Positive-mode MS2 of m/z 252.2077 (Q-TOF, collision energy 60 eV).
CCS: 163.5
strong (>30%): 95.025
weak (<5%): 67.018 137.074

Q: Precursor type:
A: [M+H]+
Q: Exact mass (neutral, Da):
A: 251.1998
Q: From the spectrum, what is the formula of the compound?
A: C14H25N3O
Q: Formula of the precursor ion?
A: C14H26N3O+
Q: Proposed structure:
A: C(=O)(NC(C)(C)C(C)(C)C)c1ccn(C(C)C)n1
Q: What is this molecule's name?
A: 1-(propan-2-yl)-N-(2,3,3-trimethylbutan-2-yl)-1H-pyrazole-3-carboxamide
